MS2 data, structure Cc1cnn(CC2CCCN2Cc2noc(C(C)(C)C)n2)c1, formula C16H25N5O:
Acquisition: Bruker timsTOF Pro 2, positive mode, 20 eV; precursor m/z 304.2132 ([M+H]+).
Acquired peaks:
178.1347 100 C10H16N3+
304.2140 59 C16H26N5O+
222.1608 56 C12H20N3O+
96.0810 43 C6H10N+
138.1030 5 C7H12N3+
164.1186 4 C9H14N3+
84.0808 3 C5H10N+
CCS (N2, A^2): 176.3
